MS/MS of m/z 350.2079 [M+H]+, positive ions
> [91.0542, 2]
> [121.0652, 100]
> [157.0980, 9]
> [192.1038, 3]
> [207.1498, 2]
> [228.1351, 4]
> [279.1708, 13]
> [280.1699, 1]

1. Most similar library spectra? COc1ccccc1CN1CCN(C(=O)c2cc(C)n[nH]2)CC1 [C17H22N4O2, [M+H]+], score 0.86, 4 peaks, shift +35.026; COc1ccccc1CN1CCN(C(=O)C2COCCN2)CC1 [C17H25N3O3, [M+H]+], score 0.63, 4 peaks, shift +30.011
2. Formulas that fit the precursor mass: C18H27N3O4 (+1.3 ppm), C16H29F2N3OS (+2.0 ppm), C19H28FN3S (+5.2 ppm), C17H30F2NO2P (+6.9 ppm), C15H28F5NO2 (-9.7 ppm); 28 CHNOPSFCl formulas within 10 ppm
3. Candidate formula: C18H27N3O4
4. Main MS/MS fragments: 279.1708 C15H23N2O3+; 157.0980 C7H13N2O2+; 121.0652 C8H9O+
5. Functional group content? amide; methoxy; urea; benzene ring; piperazine
6. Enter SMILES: CCNC(=O)N1CCN(C(=O)C(C)OCc2cccc(OC)c2)CC1
7. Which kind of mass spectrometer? Bruker timsTOF Pro 2
8. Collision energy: 20 eV
9. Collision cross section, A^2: 179.7
